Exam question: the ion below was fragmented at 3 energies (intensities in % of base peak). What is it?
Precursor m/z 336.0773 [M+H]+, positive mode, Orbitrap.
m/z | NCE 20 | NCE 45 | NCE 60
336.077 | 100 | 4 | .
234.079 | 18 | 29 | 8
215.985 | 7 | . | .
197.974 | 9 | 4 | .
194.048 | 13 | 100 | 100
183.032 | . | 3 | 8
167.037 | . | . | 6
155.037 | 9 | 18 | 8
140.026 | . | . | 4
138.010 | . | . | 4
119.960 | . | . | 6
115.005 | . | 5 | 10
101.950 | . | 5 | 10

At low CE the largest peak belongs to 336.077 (C15H16Cl2N5+); by high CE, 194.048 (C9H9ClN3+) is largest.
Anyone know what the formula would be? C15H15Cl2N5. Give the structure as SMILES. Cc1nc(N2CC(Cn3cc(Cl)cn3)C2)c(C#N)c(C)c1Cl.
